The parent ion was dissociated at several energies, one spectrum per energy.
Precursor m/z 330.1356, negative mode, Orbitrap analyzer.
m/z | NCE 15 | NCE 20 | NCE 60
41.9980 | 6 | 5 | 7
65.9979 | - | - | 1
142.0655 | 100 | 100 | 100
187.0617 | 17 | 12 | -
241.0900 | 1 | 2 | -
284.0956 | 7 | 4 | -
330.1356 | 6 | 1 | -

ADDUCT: [M-H]-
FRAGMENTS: 187.0617 C9H7N4O-, 142.0655 C10H8N-
FORMULA: C19H17N5O
SMILES: O=C(NCCc1nnc2ccccn12)Nc1cccc2ccccc12
NAME: 1-naphthalen-1-yl-3-[2-([1,2,4]triazolo[4,3-a]pyridin-3-yl)ethyl]urea
